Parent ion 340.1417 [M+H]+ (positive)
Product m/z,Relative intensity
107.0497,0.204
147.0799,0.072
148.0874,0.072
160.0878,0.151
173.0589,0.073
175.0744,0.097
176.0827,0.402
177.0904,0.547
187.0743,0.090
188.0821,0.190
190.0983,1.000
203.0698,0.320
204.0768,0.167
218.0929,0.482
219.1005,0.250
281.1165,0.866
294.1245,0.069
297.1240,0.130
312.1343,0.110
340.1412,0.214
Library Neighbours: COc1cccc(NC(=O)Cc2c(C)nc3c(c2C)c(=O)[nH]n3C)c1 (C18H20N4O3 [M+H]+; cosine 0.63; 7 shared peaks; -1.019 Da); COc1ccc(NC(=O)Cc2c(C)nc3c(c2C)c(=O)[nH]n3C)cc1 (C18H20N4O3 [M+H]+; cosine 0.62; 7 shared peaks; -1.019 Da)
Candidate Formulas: C14H26FNO3S2 (+1.8 ppm), C17H17N5O3 (+3.8 ppm), C13H21F3N3O2P (+6.1 ppm), C15H27Cl2NO3 (-7.0 ppm), C11H22FN5O4S (-9.5 ppm); 46 CHNOPSFCl formulas within 10 ppm
Formula: C17H17N5O3
Fragments: 107.0497 C7H7O+
Smiles: COc1ccc(NC(=O)COc2ccccc2)cc1-n1nnnc1C
Name: N-[4-methoxy-3-(5-methyl-1H-1,2,3,4-tetrazol-1-yl)phenyl]-2-phenoxyacetamide
Instrument: Bruker timsTOF Pro 2
Collision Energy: 20 eV
Ccs: 273.7
